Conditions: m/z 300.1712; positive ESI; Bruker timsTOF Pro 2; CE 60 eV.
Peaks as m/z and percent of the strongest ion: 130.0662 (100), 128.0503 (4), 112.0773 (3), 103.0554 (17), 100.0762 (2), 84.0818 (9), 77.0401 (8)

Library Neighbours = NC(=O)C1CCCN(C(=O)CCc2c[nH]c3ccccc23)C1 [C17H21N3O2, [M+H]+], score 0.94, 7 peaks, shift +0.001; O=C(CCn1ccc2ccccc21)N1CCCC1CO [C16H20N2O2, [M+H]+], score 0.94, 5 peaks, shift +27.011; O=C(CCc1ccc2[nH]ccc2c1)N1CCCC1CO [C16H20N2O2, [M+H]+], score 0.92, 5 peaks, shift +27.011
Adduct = [M+H]+
Formula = C17H21N3O2
Precursor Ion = C17H22N3O2+
Fragments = 130.0662 C9H8N+; 128.0503 C9H6N+; 112.0773 C6H10NO+; 84.0818 C5H10N+; 77.0401 C6H5+
Smiles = NC(=O)C1CCCN(C(=O)CCn2ccc3ccccc32)C1
Name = 1-[3-(1H-indol-1-yl)propanoyl]piperidine-3-carboxamide
